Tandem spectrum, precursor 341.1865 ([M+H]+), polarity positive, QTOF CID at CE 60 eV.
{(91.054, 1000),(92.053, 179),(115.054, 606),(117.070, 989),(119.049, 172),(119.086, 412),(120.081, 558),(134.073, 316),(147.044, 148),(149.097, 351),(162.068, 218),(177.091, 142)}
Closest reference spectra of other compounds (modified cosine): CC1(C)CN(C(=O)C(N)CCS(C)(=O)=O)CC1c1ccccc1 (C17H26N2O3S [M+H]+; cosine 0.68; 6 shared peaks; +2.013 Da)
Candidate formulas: C14H30Cl2N4O (-1.3 ppm), C20H24N2O3 (+1.6 ppm), C12H29ClN6OS (-5.8 ppm), C13H21FN8O2 (+6.1 ppm), C17H28N2O3S (-8.3 ppm); 42 CHNOPSFCl formulas within 10 ppm
Which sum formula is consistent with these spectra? C20H24N2O3
Assign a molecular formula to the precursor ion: C20H25N2O3+
Groups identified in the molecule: amide; methoxy; benzene ring; pyridine
Annotated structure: Cc1cc(OC)c2c(c1)C(NC(=O)CCCc1ccccn1)CCO2
Common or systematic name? N-(8-methoxy-6-methyl-3,4-dihydro-2H-1-benzopyran-4-yl)-4-(pyridin-2-yl)butanamide
